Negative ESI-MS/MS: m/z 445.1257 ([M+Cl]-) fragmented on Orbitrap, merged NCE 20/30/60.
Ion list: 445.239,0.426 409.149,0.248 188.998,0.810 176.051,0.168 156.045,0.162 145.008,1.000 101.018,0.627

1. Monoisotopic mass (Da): 410.1566
2. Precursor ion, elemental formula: C19H21ClF3N4O3-
3. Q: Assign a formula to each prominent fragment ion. 409.149 C19H20F3N4O3-, 176.051 C10H7FNO-
4. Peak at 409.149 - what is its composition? C19H20F3N4O3-
5. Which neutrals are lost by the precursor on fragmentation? ClH (hydrogen chloride) to 409.149
6. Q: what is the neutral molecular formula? C19H21F3N4O3
7. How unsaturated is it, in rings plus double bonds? 10
8. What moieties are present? amide, benzene ring, morpholine, pyrazole, trifluoromethyl
9. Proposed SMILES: O=C(Nc1ccn(CC(=O)N2CCOCC2)n1)c1ccccc1CCC(F)(F)F
